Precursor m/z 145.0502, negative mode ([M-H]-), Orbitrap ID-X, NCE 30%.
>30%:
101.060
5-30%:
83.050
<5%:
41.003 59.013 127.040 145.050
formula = C6H10O4
fragments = 101.060 C5H9O2-, 83.050 C5H7O-
class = Fatty Acyls / Fatty acids and conjugates
smiles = OC(=O)CC(C)CC(=O)O
name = 3-METHYLGLUTARIC ACID
